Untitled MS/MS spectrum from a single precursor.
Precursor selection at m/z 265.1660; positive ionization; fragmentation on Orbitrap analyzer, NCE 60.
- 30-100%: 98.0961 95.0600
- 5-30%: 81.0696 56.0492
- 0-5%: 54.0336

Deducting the [M+H]+ adduct from the precursor gives 265.1660 - 1.0073 = 264.1587 Da.
My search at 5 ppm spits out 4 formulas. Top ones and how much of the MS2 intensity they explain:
C13H20N4O2 +0.4 ppm, 100%
C13H28OS2 +2.1 ppm, 0%
C8H21ClN8 +3.6 ppm, 73%
C10H21FN4O3 -4.0 ppm, 73%
Top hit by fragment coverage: C13H20N4O2 [+0.4 ppm, RDBE 6]
So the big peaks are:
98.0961 C6H12N+, loss of C7H9N3O2
95.0600 C5H7N2+, loss of C8H14N2O2
81.0696 C6H9+, loss of C7H12N4O2
56.0492 C3H6N+, loss of C10H15N3O2
Substructures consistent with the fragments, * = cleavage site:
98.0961 *NC1(*)CCCCC1
95.0600 *Cc1cnn(C)c1
81.0696 *C1(*)CCCCC1
Formula C13H20N4O2 - structure Cn1cc(CC(=O)NC2(C(N)=O)CCCCC2)cn1.
